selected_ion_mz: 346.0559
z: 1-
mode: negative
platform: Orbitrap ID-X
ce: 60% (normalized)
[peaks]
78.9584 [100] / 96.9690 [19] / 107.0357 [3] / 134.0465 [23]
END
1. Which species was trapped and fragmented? [M-H]-
2. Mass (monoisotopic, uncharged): 347.0631
3. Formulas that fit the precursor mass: C10H14N5O7P (+0.3 ppm), C8H16F2N5O4PS (+0.9 ppm), C13H13N7OS2 (+2.5 ppm), C11H17Cl2F2N3O3 (+4.8 ppm); 49 CHNOPSFCl formulas within 5 ppm
4. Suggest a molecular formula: C10H14N5O7P
5. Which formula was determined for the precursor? C10H13N5O7P-
6. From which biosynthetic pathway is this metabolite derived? Carbohydrates > Nucleosides
7. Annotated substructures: alcohol; phosphate; imidazole; pyrimidine
8. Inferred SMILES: Nc1ncnc2c1ncn2C1OC(COP(=O)(O)O)C(O)C1O
9. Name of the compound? 5'-adenylic acid
10. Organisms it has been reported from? Homo sapiens, Caenorhabditis elegans and 2 more
